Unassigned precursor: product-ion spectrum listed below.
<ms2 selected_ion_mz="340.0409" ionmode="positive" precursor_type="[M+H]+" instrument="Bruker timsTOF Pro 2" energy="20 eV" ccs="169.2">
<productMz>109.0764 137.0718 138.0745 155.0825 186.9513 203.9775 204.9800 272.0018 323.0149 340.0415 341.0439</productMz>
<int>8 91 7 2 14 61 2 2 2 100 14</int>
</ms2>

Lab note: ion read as [M+H]+, so M = 340.0409 - 1.0073 = 339.0336 Da.
Allowing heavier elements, C12H14BrN5O2 fits at +1.6 ppm (RDBE 8).
Subformula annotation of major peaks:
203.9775 C5H7BrN3O+, loss of C7H8N2O
186.9513 C5H4BrN2O+, loss of C7H11N3O
137.0718 C7H9N2O+, loss of C5H6BrN3O
109.0764 C6H9N2+, loss of C6H6BrN3O2
The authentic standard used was 4-bromo-N-[3-(1H-imidazol-2-yl)oxolan-3-yl]-1-methyl-1H-pyrazole-3-carboxamide, C12H14BrN5O2, SMILES Cn1cc(Br)c(C(=O)NC2(c3ncc[nH]3)CCOC2)n1.
Isomers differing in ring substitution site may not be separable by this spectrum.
